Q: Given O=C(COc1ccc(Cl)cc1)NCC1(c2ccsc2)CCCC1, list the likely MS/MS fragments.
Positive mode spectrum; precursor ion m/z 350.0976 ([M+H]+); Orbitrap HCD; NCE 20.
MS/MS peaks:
Product m/z, rel_int
81.0697, 0.16
97.0105, 1.00
165.0731, 0.81
186.0315, 0.71
266.0941, 0.25
279.0697, 0.57
350.0971, 0.62
